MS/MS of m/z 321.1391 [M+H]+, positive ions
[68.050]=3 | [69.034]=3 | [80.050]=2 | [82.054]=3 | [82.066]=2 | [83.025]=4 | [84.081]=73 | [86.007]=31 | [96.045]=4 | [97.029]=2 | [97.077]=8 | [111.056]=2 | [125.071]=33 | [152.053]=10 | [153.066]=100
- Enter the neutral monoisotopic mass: 320.1307
- Formula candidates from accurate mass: C11H23ClF2N2O4 (+1.2 ppm), C15H20N4O2S (+3.5 ppm), C14H24O6S (+7.7 ppm); 47 CHNOPSFCl formulas within 10 ppm
- Top-ranked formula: C15H20N4O2S
- Structure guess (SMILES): Cc1noc(CCCC(=O)N2CCCCC2c2nccs2)n1
- Instrument: Bruker timsTOF Pro 2
- Which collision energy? 40 eV
- Collision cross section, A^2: 167.9
